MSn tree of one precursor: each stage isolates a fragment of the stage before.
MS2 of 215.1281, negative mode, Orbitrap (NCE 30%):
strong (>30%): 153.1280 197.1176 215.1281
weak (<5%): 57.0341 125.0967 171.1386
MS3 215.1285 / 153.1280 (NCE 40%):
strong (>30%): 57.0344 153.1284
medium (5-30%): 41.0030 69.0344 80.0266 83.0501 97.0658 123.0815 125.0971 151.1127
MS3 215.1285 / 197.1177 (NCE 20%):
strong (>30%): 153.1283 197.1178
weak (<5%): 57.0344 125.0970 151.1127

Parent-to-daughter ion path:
C11H19O4-, minus CH2O3 gives C10H17O-
C11H19O4-, minus H2O gives C11H17O3-
How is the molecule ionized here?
[M-H]-
Chemical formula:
C11H20O4
Which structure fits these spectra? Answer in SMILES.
O=C(O)CCCCCCCCCC(=O)O
What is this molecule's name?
Undecanedioic acid
